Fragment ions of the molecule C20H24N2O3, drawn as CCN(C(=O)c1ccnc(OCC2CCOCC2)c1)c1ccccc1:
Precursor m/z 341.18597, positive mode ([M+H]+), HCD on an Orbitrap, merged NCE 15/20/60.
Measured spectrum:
m/z:99.08004 rel:999 ion:C6H11O+
m/z:69.06951 rel:153 ion:C5H9+
m/z:341.18602 rel:90 ion:C20H25N2O3+
m/z:81.06949 rel:65 ion:C6H9+
m/z:57.03322 rel:50 ion:C3H5O+
m/z:43.01766 rel:46 ion:C2H3O+
m/z:243.11295 rel:42 ion:C14H15N2O2+
m/z:84.08044 rel:24
